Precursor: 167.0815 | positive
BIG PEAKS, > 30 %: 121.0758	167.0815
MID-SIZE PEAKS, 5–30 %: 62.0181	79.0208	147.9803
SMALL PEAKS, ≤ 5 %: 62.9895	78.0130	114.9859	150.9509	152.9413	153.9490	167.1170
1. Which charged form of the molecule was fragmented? [M+H]+
2. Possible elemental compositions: C8H10N2O2 (0.0 ppm)
3. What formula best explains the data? C8H10N2O2
4. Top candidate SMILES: n1cc2c([nH]1)CCC(C(=O)O)C2
5. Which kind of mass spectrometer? Orbitrap ID-X
6. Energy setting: 20% (normalized)
